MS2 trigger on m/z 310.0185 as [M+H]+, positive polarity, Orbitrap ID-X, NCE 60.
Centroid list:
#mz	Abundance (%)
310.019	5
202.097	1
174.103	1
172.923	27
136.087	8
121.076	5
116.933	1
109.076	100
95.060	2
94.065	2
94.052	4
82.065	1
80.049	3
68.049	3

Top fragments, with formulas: 172.923 C5H2BrO2+, 136.087 C7H10N3+, 109.076 C6H9N2+. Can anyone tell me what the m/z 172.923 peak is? C5H2BrO2+. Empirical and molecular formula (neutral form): C12H12BrN3O2. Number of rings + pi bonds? 8. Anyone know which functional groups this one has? amide; furan; imidazole; aryl bromide. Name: 5-(5-BROMOFURAN-2-CARBONYL)-3-METHYL-3H,4H,5H,6H,7H-IMIDAZO[4,5-C]PYRIDINE. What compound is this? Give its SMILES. Cn1cnc2c1CN(C(=O)c1ccc(Br)o1)CC2.
